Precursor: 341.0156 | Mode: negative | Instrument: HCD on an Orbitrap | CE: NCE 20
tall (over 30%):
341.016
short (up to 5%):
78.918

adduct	[M-H]-
formula	C17H11ClN2O2S
